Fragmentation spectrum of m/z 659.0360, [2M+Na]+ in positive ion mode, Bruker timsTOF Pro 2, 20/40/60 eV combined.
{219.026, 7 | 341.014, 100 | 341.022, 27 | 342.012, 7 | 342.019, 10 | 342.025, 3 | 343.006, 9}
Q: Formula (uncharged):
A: C13H10N4O2S2
Q: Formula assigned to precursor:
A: C26H20N8NaO4S4+
Q: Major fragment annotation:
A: 341.014 C13H10N4NaO2S2+
